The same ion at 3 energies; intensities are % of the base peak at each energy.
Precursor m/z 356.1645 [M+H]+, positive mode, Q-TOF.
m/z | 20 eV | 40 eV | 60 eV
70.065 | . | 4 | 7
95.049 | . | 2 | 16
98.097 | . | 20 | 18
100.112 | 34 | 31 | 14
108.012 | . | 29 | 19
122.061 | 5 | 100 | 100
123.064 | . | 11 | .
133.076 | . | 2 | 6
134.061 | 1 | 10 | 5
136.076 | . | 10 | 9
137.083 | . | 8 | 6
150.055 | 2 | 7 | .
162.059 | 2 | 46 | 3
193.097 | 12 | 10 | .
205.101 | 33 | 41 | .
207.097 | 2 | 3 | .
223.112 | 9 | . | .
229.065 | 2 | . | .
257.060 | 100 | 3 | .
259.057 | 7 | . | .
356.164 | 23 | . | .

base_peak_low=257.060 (C10H13N2O4S+); base_peak_high=122.061 (C7H8NO+)
FRAGMENTS: 257.060 C10H13N2O4S+, 205.101 C8H17N2O2S+, 193.097 C10H13N2O2+, 162.059 C6H12NO2S+, 136.076 C8H10NO+, 122.061 C7H8NO+, 108.012 C2H6NO2S+, 100.112 C6H14N+
FORMULA: C16H25N3O4S
SMILES: N1(S(=O)(=O)N(C)CC(=O)Nc2ccc(OC)cc2)CCCCCC1
